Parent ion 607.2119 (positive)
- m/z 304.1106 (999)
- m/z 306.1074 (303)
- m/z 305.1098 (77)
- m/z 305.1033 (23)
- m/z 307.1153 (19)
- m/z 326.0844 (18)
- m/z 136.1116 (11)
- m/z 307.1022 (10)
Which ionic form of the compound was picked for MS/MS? [2M+H]+. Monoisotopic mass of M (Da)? 303.1026. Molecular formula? C17H18ClNO2. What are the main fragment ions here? 304.1106 C17H19ClNO2+. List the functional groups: amide, benzene ring, aryl chloride. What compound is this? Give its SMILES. Cc1cc(C)c(NC(=O)COc2ccccc2Cl)c(C)c1. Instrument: Bruker timsTOF Pro 2. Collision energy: 20 eV. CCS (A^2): 247.0.
